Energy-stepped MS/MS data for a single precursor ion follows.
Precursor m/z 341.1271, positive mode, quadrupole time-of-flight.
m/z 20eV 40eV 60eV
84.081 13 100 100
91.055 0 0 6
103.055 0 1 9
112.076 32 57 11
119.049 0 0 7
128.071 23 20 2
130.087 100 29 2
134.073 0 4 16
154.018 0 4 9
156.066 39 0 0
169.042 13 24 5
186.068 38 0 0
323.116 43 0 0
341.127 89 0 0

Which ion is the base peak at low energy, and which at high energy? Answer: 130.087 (C6H12NO2+) and 84.081 (C5H10N+), respectively.
ADDUCT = [M+H]+
FRAGMENTS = 323.116 C16H20ClN2O3+, 186.068 C9H13ClNO+, 169.042 C9H10ClO+, 156.066 C7H10NO3+, 130.087 C6H12NO2+, 128.071 C6H10NO2+, 112.076 C6H10NO+, 84.081 C5H10N+
FORMULA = C16H21ClN2O4
SMILES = COc1cc(CCNC(=O)N2CCCC(C(=O)O)C2)ccc1Cl
